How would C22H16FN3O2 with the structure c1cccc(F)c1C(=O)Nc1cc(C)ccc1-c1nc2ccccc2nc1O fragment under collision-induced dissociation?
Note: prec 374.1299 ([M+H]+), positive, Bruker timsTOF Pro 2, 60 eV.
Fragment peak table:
above 30% of base peak: 95.0293 [C6H4F+] / 123.0245 [C7H4FO+]. 5-30%: 75.0230 [C6H3+] / 235.0864 [C15H11N2O+]. below 5%: 74.0151.
Ion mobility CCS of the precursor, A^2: 186.1
